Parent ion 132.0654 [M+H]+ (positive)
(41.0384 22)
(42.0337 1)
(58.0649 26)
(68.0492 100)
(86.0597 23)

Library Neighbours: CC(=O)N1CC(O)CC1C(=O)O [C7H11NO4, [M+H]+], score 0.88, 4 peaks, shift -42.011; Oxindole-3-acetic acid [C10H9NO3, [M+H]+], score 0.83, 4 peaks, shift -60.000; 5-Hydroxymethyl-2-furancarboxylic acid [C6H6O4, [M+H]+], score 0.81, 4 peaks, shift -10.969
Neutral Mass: 131.0582
Formula: C5H9NO3
Class: Amino acids, peptides, and analogues
Np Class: Amino acids and Peptides / Small peptides / Aminoacids
Groups: carboxylic acid; alcohol; secondary amine; pyrrolidine
Smiles: O=C(O)C1CC(O)CN1
Name: L-Hydroxyproline
Reported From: Vicia faba, Caenorhabditis elegans, Homo sapiens
Instrument: Orbitrap ID-X
Collision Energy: 60% (normalized)
